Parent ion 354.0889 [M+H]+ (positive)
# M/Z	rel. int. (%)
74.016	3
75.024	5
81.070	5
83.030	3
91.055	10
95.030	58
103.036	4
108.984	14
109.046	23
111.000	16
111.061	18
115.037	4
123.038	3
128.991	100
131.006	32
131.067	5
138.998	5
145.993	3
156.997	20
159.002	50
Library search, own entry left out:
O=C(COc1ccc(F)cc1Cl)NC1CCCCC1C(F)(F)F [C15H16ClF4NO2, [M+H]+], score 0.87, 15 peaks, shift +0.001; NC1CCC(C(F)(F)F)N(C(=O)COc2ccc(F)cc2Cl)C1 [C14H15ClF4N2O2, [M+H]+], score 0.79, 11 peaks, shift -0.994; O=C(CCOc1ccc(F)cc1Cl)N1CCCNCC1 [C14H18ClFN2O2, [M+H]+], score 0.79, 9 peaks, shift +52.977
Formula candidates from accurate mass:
C10H22ClF2N3O2S2 (+1.8 ppm), C15H16ClF4NO2 (+3.0 ppm), C21H11F4N (-3.2 ppm), C17H17ClFNO4 (-3.9 ppm), C11H17F2N5O2S2 (+6.9 ppm); 106 CHNOPSFCl formulas within 10 ppm
What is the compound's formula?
C15H16ClF4NO2
Q: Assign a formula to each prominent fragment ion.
131.006 C6H5ClF+, 128.991 C6H3ClF+, 95.030 C6H4F+
Which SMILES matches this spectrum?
O=C(COc1ccc(F)cc1Cl)NC1CCCC(C(F)(F)F)C1
Instrument:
Bruker timsTOF Pro 2
Collision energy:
60 eV
CCS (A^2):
177.2
